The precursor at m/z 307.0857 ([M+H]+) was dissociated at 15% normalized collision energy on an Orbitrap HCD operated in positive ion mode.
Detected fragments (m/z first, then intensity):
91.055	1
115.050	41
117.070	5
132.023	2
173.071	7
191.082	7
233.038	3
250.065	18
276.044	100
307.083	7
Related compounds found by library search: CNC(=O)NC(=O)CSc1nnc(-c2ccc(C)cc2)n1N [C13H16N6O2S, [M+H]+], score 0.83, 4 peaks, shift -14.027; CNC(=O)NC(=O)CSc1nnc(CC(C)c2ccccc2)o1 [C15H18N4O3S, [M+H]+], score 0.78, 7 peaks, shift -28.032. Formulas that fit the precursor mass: C9H19FO8S (-0.1 ppm), C13H14N4O3S (-0.8 ppm), C11H16FN2O5P (+1.1 ppm), C16H10F4N2 (+1.3 ppm); 34 CHNOPSFCl formulas within 5 ppm. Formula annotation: C13H14N4O3S. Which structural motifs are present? amide; imide; urea; thioether; benzene ring. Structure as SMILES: CNC(=O)NC(=O)CSc1nnc(Cc2ccccc2)o1.
